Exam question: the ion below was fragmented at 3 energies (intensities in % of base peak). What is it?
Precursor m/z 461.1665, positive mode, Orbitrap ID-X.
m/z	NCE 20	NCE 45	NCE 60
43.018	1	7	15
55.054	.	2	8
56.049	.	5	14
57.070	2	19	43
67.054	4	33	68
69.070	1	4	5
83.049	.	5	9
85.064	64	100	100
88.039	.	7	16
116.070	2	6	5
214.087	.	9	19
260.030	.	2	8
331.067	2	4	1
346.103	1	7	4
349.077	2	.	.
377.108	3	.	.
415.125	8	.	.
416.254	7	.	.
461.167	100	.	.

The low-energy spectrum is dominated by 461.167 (C19H27F2N4O5S+), the high-energy spectrum by 85.064 (C5H9O+).
{"adduct": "[M+H]+", "fragments": "88.039 C3H6NO2+, 85.064 C5H9O+, 67.054 C5H7+, 57.070 C4H9+, 56.049 C3H6N+, 43.018 C2H3O+", "formula": "C19H26F2N4O5S", "smiles": "CCOC(=O)N1CCN(c2nc(F)c3c(c2F)S(=O)(=O)CCN3CC2CCCO2)CC1"}
